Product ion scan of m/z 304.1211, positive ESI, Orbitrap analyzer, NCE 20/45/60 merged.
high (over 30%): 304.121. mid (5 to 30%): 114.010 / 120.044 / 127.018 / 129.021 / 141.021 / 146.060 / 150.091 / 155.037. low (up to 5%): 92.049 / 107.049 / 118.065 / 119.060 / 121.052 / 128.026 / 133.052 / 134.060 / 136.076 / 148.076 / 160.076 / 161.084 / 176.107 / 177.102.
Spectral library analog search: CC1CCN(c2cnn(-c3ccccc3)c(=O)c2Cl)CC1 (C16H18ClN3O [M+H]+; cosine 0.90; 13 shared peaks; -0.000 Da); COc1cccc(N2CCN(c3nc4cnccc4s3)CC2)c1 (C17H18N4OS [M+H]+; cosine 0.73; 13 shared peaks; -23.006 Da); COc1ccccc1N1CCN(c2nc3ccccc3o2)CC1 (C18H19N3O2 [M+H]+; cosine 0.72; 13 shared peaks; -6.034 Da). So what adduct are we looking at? [M+H]+. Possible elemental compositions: C16H18ClN3O (-0.1 ppm), C8H20Cl2FN7 (-1.0 ppm), C11H15F2N5O3 (-1.6 ppm), C14H14FN5O2 (+2.2 ppm), C12H19FN3O3P (-3.2 ppm); 15 CHNOPSFCl formulas within 5 ppm. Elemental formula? C16H18ClN3O. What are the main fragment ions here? 155.037 C7H8ClN2+, 146.060 C9H8NO+, 141.021 C6H6ClN2+. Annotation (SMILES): COc1ccccc1N1CCN(c2ccncc2Cl)CC1.
